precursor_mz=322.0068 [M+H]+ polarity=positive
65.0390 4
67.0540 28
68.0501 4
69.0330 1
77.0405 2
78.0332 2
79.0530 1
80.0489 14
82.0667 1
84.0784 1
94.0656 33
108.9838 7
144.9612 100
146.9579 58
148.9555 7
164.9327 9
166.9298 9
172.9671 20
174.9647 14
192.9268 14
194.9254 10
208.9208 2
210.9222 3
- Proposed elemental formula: C12H13Cl2NO3S
- Looking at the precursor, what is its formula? C12H14Cl2NO3S+
- Please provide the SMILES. O=S(=O)(c1cc(Cl)cc(Cl)c1)N1CC(O)(C2CC2)C1
- MS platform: Bruker timsTOF Pro 2
- Which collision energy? 40 eV
- CCS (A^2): 168.8
